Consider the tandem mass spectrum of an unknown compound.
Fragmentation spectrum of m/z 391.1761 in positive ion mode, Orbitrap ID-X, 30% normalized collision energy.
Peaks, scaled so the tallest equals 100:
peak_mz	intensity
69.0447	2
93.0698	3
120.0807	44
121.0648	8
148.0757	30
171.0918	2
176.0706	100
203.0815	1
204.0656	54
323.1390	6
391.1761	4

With [M+H]+ as the ion type, we get M = 391.1761 - 1.0073 = 390.1688.
53 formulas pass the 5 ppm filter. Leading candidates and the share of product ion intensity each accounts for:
C12H20F2N10O3 +0.1 ppm, 100%
C22H22N4O3 -0.9 ppm, 100%
C17H23ClN8O +1.3 ppm, 100%
Tied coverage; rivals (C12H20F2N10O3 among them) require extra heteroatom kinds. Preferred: C22H22N4O3, -0.9 ppm, RDBE 14.
Major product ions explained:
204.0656 C11H10NO3+, loss of C11H13N3
176.0706 C10H10NO2+, loss of C12H13N3O
148.0757 C9H10NO+, loss of C13H13N3O2
121.0648 C8H9O+, loss of C14H14N4O2
120.0807 C8H10N+, loss of C14H13N3O3
Each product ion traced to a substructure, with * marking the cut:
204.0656 *C(=O)CN1C(=O)C(C)Oc2ccccc21
176.0706 *CN1C(=O)C(C)Oc2ccccc21
121.0648 *c1ccccc1OC(*)C
120.0807 *Cc1ccccc1CN*
Record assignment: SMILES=CC1Oc2ccccc2N(CC(=O)NCc2ccccc2Cn2ccnc2)C1=O; formula=C22H22N4O3
